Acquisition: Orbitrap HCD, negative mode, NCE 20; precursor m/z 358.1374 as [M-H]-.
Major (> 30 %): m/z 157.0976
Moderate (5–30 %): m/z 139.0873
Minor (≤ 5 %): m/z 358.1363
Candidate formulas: C10H21F3N7O2P (+0.1 ppm), C14H22F5N3S (-2.2 ppm), C16H20F3N3O3 (-2.8 ppm), C18H24ClF2NO2 (-4.7 ppm); 37 CHNOPSFCl formulas within 5 ppm. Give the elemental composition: C16H20F3N3O3. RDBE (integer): 7. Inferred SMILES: CNC(=O)CC1CN(C(=O)NCc2cccc(C(F)(F)F)c2)CC1O.
